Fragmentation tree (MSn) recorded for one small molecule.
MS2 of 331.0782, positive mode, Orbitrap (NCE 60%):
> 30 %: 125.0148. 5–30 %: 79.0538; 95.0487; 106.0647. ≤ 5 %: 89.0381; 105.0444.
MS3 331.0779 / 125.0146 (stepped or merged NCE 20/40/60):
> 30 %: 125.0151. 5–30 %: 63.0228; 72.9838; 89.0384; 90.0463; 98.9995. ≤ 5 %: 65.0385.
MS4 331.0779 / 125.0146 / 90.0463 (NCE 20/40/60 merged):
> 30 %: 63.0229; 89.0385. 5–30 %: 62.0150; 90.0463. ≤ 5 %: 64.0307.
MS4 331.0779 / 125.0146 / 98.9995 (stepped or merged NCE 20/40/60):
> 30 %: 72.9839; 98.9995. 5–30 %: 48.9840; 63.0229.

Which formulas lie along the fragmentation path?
C16H16ClN4S+, minus C9H10N4S gives C7H6Cl+, minus Cl gives C7H6+
C16H16ClN4S+, minus C9H10N4S gives C7H6Cl+, minus C2H2 gives C5H4Cl+
Adduct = [M+H]+
Formula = C16H15ClN4S
Smiles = Clc1ccccc1CSc1nncn1NCc1ccccc1
